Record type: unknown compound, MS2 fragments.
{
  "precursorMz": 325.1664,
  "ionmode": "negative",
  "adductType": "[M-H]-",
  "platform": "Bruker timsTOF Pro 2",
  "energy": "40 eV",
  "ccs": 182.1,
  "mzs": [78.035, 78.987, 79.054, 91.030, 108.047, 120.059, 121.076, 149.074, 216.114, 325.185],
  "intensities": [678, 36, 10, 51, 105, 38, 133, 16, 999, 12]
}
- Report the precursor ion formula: C18H21N4O2-
- Neutral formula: C18H22N4O2
- Rings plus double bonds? 10
- Structure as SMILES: O=C(c1[nH]nc2c1CCCC2)N1CCC(OCc2ccncc2)C1
